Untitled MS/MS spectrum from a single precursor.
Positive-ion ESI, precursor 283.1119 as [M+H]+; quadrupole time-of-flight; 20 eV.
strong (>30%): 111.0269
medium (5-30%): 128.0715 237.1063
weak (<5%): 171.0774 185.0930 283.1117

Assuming [M+H]+, what neutral mass results? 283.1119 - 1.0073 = 282.1046 Da.
31 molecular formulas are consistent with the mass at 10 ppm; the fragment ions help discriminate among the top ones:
C8H13F3N6O2 -2.1 ppm, 100%
C13H18N2O3S +2.9 ppm, 100%
C10H16F2N2O5 +6.7 ppm, 100%
Fragment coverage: C13H18N2O3S equals C8H13F3N6O2. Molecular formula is C13H18N2O3S (+2.9 ppm, RDBE 6).
Major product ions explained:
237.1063 C12H17N2OS+, loss of formic acid (or H2O + CO) (CH2O2)
185.0930 C8H13N2O3+, loss of C5H6S
128.0715 C6H10NO2+, loss of C7H9NOS
111.0269 C6H7S+, loss of C7H12N2O3
Structure: Cc1ccsc1CNC(=O)CN1CCCC1C(=O)O (C13H18N2O3S).
